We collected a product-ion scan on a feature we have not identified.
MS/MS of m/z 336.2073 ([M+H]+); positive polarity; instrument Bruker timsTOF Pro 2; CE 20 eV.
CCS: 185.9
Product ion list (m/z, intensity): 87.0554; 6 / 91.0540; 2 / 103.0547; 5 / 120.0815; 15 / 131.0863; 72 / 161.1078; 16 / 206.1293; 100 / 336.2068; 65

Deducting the [M+H]+ adduct from the precursor gives 336.2073 - 1.0073 = 335.2000 Da.
Mass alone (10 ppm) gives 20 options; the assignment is C21H25N3O, error +0.8 ppm, RDBE 11.
How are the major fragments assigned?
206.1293 C11H16N3O+, loss of C10H10
161.1078 C10H13N2+, loss of C11H13NO
131.0863 C10H11+, loss of C11H15N3O
120.0815 C8H10N+, loss of C13H16N2O
103.0547 C8H7+, loss of C13H19N3O
87.0554 C3H7N2O+, loss of C18H19N
Fragment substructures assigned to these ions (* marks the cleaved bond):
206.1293 *NC(=O)CN1CCC(c2ccncc2)C1
161.1078 *CN1CCC(c2ccncc2)C1
131.0863 *C1(c2ccccc2)CCC1
We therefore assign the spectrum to O=C(CN1CCC(c2ccncc2)C1)NC1(c2ccccc2)CCC1, a compound of formula C21H25N3O.
